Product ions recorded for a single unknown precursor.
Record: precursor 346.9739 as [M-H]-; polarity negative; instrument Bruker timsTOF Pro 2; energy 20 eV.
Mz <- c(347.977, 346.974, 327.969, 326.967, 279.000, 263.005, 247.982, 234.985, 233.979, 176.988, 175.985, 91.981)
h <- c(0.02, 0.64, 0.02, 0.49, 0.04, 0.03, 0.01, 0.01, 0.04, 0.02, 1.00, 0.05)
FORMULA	C12H10ClFN2O3S2
GROUPS	amide; sulfonamide; benzene ring; thiophene; aryl fluoride; aryl chloride
SMILES	CNS(=O)(=O)c1csc(C(=O)Nc2ccc(Cl)cc2F)c1
NAME	N-(4-chloro-2-fluorophenyl)-4-(methylsulfamoyl)thiophene-2-carboxamide
